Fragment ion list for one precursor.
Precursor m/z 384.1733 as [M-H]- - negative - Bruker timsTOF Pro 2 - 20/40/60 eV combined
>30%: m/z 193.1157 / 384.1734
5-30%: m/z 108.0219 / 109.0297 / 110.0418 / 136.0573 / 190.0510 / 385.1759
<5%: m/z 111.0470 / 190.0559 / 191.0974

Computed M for [M-H]-: 384.1733 + 1.0073 = 385.1806
Formula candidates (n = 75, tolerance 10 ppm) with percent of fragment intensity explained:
C21H24FN3O3 +1.1 ppm, 90%
C18H25F2N3O4 -1.9 ppm, 90%
C11H22F3N9O3 +2.1 ppm, 90%
C14H21F2N9O2 +5.1 ppm, 90%
Coverage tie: C21H24FN3O3 and C18H25F2N3O4. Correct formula C21H24FN3O3, mass error +1.1 ppm, RDBE 11.
Annotated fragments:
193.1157 C11H14FN2-, loss of C10H9NO3
190.0510 C10H8NO3-, loss of C11H15FN2
136.0573 C8H7FN-, loss of C13H16N2O3
110.0418 C6H5FN-, loss of C15H18N2O3
109.0297 C6H5O2-, loss of C15H18FN3O
Proposed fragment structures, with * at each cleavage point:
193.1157 *N1CCC(Nc2ccc(F)cc2)CC1
190.0510 *C(=O)NCC1COc2ccccc2O1
110.0418 *Nc1ccc(F)cc1
109.0297 *Oc1ccccc1O*
Solution: N-[(2,3-dihydro-1,4-benzodioxin-2-yl)methyl]-4-[(4-fluorophenyl)amino]piperidine-1-carboxamide (C21H24FN3O3), SMILES O=C(NCC1COc2ccccc2O1)N1CCC(Nc2ccc(F)cc2)CC1.
Spatial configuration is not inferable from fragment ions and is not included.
